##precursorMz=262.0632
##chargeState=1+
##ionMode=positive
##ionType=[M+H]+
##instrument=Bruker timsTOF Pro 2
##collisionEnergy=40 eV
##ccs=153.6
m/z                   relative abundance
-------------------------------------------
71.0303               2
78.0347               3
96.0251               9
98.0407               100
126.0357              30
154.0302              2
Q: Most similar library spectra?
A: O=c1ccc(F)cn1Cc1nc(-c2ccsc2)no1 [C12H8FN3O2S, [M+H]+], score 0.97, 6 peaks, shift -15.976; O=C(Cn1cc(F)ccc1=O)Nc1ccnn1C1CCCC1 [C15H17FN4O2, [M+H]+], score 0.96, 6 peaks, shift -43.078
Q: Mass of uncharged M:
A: 261.0550
Q: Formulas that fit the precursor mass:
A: C10H13FNO4P (-2.7 ppm), C12H8FN3O3 (+3.7 ppm), C8H12F4NO2P (+6.7 ppm), C20H7N (-7.4 ppm); 32 CHNOPSFCl formulas within 10 ppm
Q: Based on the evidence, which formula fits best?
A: C12H8FN3O3
Q: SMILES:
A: O=c1ccc(F)cn1Cc1nc(-c2ccoc2)no1
